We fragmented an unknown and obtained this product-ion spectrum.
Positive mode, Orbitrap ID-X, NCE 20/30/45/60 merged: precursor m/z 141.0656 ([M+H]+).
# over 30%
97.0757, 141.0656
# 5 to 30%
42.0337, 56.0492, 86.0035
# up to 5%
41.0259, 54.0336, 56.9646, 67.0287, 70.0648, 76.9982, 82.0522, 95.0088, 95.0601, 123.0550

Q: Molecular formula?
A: C6H8N2O2
Q: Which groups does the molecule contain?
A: carboxylic acid; pyrazole
Q: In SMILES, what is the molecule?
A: Cc1n[nH]c(C)c1C(=O)O
